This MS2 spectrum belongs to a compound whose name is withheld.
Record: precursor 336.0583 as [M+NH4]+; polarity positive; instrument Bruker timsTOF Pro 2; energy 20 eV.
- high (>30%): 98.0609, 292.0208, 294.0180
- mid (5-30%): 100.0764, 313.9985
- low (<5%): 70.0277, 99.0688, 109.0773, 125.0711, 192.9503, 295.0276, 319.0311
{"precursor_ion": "C12H16ClFN3O3S+", "fragments": "292.0208 C11H12ClFNO3S+; 100.0764 C5H10NO+; 98.0609 C5H8NO+", "formula": "C12H12ClFN2O3S", "smiles": "CN(C1(C#N)CCOC1)S(=O)(=O)c1c(F)cccc1Cl"}
